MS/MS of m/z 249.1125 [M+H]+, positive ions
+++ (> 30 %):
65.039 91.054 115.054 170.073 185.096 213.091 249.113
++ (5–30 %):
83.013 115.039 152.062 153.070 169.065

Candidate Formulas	C14H16O4 (+1.5 ppm), C11H17FO5 (-3.1 ppm), C9H17ClN4O2 (+4.9 ppm); 7 CHNOPSFCl formulas within 5 ppm
Formula	C14H16O4
Diagnostic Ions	91.054 = benzyl/tropylium
Rdbe	7
Class	Phenylpropanoids and polyketides / Kavalactones
Smiles	COC1=CC(=O)OC(CCc2ccccc2)C1O
Name	(+)-Dihydrokawain-5-ol
Reported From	Piper methysticum, Piper majusculum, Piper peltatum, Piper longum and 2 more
Instrument	Orbitrap ID-X, MSn scans merged into one pseudo-MS2
Collision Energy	NCE 15/20/40/60 merged
